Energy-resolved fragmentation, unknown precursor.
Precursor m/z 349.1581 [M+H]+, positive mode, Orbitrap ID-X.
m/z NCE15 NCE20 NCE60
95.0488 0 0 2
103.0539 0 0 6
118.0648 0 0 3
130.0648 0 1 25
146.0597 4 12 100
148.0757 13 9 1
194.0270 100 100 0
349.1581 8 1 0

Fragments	194.0270 C9H8NO2S+, 130.0648 C9H8N+
Formula	C18H24N2O3S
Smiles	Cn1cc(S(=O)(=O)NC(=O)CCCC2CCCC2)c2ccccc21
